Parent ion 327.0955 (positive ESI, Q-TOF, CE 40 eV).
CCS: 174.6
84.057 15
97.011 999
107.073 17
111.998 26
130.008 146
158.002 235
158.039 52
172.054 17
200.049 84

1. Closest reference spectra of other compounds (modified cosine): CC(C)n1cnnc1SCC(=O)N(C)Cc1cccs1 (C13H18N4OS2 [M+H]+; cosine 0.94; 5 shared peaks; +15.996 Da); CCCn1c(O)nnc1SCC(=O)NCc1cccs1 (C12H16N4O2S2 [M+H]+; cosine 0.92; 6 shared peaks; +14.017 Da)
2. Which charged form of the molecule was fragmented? [M+H]+
3. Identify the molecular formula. C13H18N4O2S2
4. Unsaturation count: 7
5. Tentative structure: CCCn1c(O)nnc1SCC(=O)N(C)Cc1cccs1
6. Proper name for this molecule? 2-[(5-hydroxy-4-propyl-4H-1,2,4-triazol-3-yl)sulfanyl]-N-methyl-N-[(thiophen-2-yl)methyl]acetamide
